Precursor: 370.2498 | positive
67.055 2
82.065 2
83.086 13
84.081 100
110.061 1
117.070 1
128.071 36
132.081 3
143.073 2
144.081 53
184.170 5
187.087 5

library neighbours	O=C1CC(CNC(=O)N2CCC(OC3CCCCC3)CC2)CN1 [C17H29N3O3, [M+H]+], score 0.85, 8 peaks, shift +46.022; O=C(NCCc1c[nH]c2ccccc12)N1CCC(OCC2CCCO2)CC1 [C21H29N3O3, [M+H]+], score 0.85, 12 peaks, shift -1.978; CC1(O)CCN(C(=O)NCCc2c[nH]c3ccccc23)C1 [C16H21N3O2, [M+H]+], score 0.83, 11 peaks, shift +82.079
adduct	[M+H]+
candidate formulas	C17H34F3N3S (-0.1 ppm), C20H36NO3P (-2.1 ppm), C22H31N3O2 (+2.4 ppm); 32 CHNOPSFCl formulas within 10 ppm
formula	C22H31N3O2
fragments	187.087 C11H11N2O+, 144.081 C10H10N+, 128.071 C6H10NO2+, 84.081 C5H10N+, 83.086 C6H11+
rdbe	9
smiles	O=C(NCCc1c[nH]c2ccccc12)N1CCC(OCC2CCCC2)CC1
instrument	Bruker timsTOF Pro 2
collision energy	40 eV
ccs	195.5
